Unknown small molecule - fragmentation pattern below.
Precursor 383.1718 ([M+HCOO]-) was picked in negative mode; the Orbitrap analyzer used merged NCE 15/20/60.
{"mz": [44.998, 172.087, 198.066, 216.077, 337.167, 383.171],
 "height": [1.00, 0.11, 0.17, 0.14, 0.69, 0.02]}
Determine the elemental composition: C19H22N4O2
What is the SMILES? Cn1c(=O)c2ccnn2c2ccc(C(=O)NC3CCCCCC3)cc21
What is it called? N-CYCLOHEPTYL-5-METHYL-4-OXO-4H,5H-PYRAZOLO[1,5-A]QUINOXALINE-7-CARBOXAMIDE
